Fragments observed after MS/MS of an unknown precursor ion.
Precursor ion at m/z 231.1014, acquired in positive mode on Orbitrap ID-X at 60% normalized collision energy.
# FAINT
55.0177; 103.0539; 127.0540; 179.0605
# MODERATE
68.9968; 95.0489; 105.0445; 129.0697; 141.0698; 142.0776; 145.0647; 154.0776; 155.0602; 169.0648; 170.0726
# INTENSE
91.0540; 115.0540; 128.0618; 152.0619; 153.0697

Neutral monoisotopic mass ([M+H]+): 231.1014 - 1.0073 = 230.0941 Da
Mass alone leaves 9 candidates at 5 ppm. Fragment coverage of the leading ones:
C14H14O3 -0.7 ppm, 95%
C5H16FN4O3P -1.2 ppm, 80%
C6H16ClFN4O2 -2.0 ppm, 13%
C9H15ClN4O +3.0 ppm, 16%
C8H15N4O2P +3.7 ppm, 69%
Formula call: C14H14O3 | -0.7 ppm | RDBE 8
Formulas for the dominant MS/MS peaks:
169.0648 C12H9O+, loss of C2H6O2
153.0697 C12H9+, loss of C2H6O3
152.0619 C12H8+, loss of C2H7O3
129.0697 C10H9+, loss of C4H6O3
128.0618 C10H8+, loss of C4H7O3
115.0540 C9H7+, loss of C5H8O3
95.0489 C6H7O+, loss of C8H8O2
91.0540 C7H7+, loss of C7H8O3; benzyl/tropylium
68.9968 C3HO2+, loss of C11H14O
What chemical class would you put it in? Phenylpropanoids and polyketides / Kavalactones
Top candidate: Kawain, C14H14O3, SMILES COC1=CC(=O)OC(C=Cc2ccccc2)C1
